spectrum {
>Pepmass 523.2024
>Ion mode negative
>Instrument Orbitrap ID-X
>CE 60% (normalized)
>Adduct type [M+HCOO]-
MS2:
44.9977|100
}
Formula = C26H30N4O3S
Smiles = Cc1nn(-c2ccccc2)c(C)c1S(=O)(=O)N1CCC(C(=O)N2CCc3ccccc3C2)CC1
Name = 2-{1-[(3,5-DIMETHYL-1-PHENYL-1H-PYRAZOL-4-YL)SULFONYL]PIPERIDINE-4-CARBONYL}-1,2,3,4-TETRAHYDROISOQUINOLINE
